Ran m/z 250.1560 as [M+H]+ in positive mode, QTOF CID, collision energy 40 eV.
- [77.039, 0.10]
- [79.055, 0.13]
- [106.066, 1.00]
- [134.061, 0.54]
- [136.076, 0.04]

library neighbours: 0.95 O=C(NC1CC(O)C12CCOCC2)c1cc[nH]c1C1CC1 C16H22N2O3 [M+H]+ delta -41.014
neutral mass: 249.1477
formula: C13H19N3O2
fragments: 134.061 C8H8NO+; 106.066 C7H8N+; 77.039 C6H5+
smiles: Cc1ccc(C(=O)N2CCOC(CN)C2)c(C)n1
